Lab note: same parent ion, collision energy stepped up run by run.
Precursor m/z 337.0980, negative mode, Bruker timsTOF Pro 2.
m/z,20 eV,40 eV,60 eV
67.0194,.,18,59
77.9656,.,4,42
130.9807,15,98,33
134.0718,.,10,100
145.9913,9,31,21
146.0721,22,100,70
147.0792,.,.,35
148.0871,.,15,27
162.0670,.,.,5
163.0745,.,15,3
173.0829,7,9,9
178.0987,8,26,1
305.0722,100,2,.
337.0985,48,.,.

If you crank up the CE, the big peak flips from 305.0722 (C13H13N4O3S-) to 134.0718 (C7H8N3-).
Q: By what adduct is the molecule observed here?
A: [M-H]-
Q: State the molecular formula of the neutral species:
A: C14H18N4O4S
Q: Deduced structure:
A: C1CC1c1n[nH]c(C2CC(OC)CN2S(=O)(=O)c2ccco2)n1
